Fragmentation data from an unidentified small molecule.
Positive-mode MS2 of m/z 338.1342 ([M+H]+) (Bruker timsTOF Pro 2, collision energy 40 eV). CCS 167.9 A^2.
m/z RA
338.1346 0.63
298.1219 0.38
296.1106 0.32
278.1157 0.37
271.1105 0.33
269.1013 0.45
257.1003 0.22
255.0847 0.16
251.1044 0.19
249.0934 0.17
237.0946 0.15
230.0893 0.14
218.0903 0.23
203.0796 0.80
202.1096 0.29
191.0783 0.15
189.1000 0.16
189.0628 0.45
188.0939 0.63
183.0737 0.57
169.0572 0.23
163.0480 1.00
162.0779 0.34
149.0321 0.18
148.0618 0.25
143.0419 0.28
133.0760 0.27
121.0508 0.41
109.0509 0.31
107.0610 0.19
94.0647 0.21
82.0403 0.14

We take [M+H]+, so the intact neutral weighs 338.1342 - 1.0073 = 337.1269 Da.
Elemental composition C14H14F3N7 (+1.9 ppm, RDBE 10), picked from 59 formulas within 10 ppm.
Interpreting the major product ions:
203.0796 C9H10F3N2+, loss of C5H5N5
189.0628 C8H8F3N2+, loss of C6H7N5
188.0939 C9H10N5+, loss of C5H5F3N2
183.0737 C9H9F2N2+, loss of C5H6FN5
163.0480 C6H6F3N2+, loss of C8H9N5
Parts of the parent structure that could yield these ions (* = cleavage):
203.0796 *CCCC(C*)c1ncc(C(F)(F)F)[nH]1
188.0939 *CCCN(C*)c1cncc2nncn12
The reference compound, FC(F)(F)c1cnc(C2CCCN(c3cncc4nncn34)C2)[nH]1, has the formula C14H14F3N7.
